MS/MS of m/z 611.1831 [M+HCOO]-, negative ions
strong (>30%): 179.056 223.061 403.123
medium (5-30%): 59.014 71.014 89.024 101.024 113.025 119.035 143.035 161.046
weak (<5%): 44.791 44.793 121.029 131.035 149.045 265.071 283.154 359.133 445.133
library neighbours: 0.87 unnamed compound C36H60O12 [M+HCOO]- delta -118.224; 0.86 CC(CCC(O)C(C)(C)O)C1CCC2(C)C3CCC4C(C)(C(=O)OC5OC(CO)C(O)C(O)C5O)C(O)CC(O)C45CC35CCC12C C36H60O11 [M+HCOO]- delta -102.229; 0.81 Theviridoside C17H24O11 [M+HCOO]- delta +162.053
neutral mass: 566.1847
candidate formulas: C23H34O16 (+0.4 ppm), C22H36Cl2N6O5S (+0.7 ppm), C17H36Cl2F4N6O4S (+3.0 ppm), C19H33F3N4O10S (-3.6 ppm); 329 CHNOPSFCl formulas within 5 ppm
formula: C23H34O16
fragments: 223.061 C11H11O5-; 179.056 C6H11O6-; 161.046 C6H9O5-; 119.035 C4H7O4-; 113.025 C5H5O3-; 101.024 C4H5O3-; 89.024 C3H5O3-; 59.014 C2H3O2-
rdbe: 7
np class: Terpenoids; Monoterpenoids
groups: ester, alcohol, methoxy, glycoside
name: Methyl glucooleoside
smiles: CC=C1C(OC2OC(CO)C(O)C(O)C2O)OC=C(C(=O)OC)C1CC(=O)OC1OC(CO)C(O)C(O)C1O
main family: Oleaceae
instrument: Orbitrap ID-X
collision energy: NCE 20
